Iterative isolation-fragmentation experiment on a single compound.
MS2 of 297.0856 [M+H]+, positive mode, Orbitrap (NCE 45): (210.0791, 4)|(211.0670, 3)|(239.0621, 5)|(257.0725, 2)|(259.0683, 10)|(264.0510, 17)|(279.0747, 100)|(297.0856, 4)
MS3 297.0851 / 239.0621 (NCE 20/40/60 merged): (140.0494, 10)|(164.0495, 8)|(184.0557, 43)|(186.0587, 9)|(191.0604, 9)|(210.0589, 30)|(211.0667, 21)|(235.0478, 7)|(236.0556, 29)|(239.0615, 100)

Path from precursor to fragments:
C14H12F3N2O2+, minus F2H4O gives C14H8FN2O+
1. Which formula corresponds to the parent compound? C14H11F3N2O2
2. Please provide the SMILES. Cc1c(Nc2ncccc2C(=O)O)cccc1C(F)(F)F
3. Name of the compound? Flunixin
